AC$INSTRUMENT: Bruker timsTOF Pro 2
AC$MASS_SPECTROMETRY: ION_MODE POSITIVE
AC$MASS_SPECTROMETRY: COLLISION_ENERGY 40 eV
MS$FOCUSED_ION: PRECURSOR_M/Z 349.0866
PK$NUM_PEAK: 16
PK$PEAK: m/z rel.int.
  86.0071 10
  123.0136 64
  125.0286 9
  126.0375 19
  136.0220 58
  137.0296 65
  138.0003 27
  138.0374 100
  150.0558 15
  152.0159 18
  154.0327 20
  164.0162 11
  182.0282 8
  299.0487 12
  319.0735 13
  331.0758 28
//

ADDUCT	[M+H]+
FORMULA	C16H16N2O5S
SMILES	COc1cc(C(=O)O)ccc1NC(=O)c1cnc(C2CCCO2)s1
NAME	3-methoxy-4-[2-(oxolan-2-yl)-1,3-thiazole-5-amido]benzoic acid
